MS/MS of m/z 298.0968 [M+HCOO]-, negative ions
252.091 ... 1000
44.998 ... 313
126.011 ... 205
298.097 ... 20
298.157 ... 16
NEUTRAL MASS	253.0982
CANDIDATE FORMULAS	C12H16ClN3O (+1.6 ppm), C8H17FN3O3P (-2.2 ppm), C11H16N3O2P (+2.3 ppm), C10H15N5OS (-4.5 ppm); 9 CHNOPSFCl formulas within 5 ppm
FORMULA	C12H16ClN3O
FRAGMENTS	252.091 C12H15ClN3O-, 126.011 C6H5ClN-
NEUTRAL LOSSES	CH2O2 (formic acid from the adduct) to 252.091
SMILES	c1c(Cl)cccc1NC(=O)NC1CCNCC1
INSTRUMENT	Orbitrap ID-X
COLLISION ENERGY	NCE 15
